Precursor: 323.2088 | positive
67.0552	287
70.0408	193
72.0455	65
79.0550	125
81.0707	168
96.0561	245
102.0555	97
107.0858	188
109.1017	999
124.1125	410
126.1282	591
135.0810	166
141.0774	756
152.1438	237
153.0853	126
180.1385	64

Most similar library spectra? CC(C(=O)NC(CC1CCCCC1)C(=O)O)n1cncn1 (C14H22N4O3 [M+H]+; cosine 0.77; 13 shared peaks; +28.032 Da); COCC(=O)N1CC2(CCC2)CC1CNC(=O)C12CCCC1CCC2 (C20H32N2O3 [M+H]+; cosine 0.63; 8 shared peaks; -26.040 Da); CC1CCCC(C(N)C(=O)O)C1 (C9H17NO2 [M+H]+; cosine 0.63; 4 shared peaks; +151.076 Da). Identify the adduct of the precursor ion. [M+H]+. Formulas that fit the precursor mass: C16H26N4O3 (+3.2 ppm), C15H30O7 (+7.4 ppm), C11H24F2N8O (-8.0 ppm); 17 CHNOPSFCl formulas within 10 ppm. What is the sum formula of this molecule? C16H26N4O3. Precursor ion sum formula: C16H27N4O3+. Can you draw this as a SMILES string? CCOC(=O)C(NC(=O)C(C)n1cncn1)C1CCCCCC1. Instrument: Bruker timsTOF Pro 2. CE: 40 eV.
